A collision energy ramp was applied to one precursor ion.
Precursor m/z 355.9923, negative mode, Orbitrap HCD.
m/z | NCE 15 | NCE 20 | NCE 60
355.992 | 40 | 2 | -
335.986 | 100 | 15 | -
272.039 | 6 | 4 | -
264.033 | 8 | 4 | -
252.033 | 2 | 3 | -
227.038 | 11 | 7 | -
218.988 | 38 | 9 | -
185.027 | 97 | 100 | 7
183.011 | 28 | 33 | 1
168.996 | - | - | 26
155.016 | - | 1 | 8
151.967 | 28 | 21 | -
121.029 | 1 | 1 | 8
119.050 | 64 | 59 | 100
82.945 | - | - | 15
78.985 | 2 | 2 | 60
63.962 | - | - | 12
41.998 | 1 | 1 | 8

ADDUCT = [M-H]-
FRAGMENTS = 335.986 C12H12Cl2NO4S-, 227.038 C10H11O4S-, 185.027 C8H9O3S-, 183.011 C8H7O3S-, 151.967 C4H4Cl2NO-, 82.945 CHCl2-, 78.985 CH3O2S-, 63.962 O2S-
FORMULA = C12H14Cl2FNO4S
SMILES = CS(=O)(=O)c1ccc(C(O)C(CF)NC(=O)C(Cl)Cl)cc1
NAME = Florfenicol
